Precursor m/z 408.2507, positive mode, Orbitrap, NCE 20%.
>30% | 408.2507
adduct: [M+H]+
candidate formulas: C22H29N7O (+0.2 ppm), C22H37N3S2 (+1.3 ppm), C20H39FNO2PS (+2.7 ppm), C21H34ClN5O (-4.3 ppm), C18H37N3O5S (-4.8 ppm); 24 CHNOPSFCl formulas within 5 ppm
formula: C22H29N7O
rdbe: 12
